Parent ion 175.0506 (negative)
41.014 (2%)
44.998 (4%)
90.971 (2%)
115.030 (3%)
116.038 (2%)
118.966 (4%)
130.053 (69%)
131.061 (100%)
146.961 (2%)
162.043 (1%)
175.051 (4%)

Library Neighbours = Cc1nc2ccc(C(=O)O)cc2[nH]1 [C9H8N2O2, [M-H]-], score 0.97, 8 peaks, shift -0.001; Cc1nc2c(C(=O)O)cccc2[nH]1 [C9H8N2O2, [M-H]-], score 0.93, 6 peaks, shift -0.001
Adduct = [M-H]-
Formula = C9H8N2O2
Smiles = O=C(O)Cc1ccc2nc[nH]c2c1
Instrument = Orbitrap ID-X, MSn scans merged into one pseudo-MS2
Collision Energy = merged NCE 15/20/40/60
